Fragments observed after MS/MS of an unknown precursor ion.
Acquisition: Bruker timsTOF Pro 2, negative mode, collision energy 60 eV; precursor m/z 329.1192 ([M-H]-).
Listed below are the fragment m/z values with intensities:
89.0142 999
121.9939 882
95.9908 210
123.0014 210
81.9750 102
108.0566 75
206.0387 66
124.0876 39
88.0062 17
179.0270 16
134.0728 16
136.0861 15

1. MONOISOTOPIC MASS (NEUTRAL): 330.1263
2. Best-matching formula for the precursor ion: C15H17N6OS-
3. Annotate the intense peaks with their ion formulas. 121.9939 C5H2N2S-; 95.9908 C4H2NS-; 89.0142 C5HN2-
4. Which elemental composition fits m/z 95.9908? C4H2NS-
5. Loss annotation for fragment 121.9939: C10H15N4O
6. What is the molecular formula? C15H18N6OS
7. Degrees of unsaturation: 10
8. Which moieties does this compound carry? amide, tertiary amine, nitrile, thiophene
9. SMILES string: C(C)(C)c1nnc2n1CCN(CC(=O)Nc1sccc1C#N)C2
10. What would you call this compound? N-(3-cyanothiophen-2-yl)-2-[3-(propan-2-yl)-5H,6H,7H,8H-[1,2,4]triazolo[4,3-a]pyrazin-7-yl]acetamide
